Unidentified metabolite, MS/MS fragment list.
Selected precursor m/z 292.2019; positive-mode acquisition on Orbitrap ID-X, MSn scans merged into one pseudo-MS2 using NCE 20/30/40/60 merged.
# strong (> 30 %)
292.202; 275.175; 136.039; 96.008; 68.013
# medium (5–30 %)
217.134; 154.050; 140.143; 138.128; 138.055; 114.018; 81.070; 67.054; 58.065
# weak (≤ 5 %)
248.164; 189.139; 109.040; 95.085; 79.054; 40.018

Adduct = [M+H]+
Neutral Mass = 291.1947
Precursor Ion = C16H26N3O2+
Fragments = 275.175 C16H23N2O2+, 140.143 C9H18N+, 136.039 C7H6NO2+, 96.008 C4H2NO2+, 68.013 C3H2NO+
Neutral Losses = H3N (ammonia) to 275.175
Formula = C16H25N3O2
Rdbe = 6
Groups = amide; primary amine; pyrrolidine
Smiles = CC(C)(N)c1nocc1C(=O)N1CCC2(CCCCC2)C1
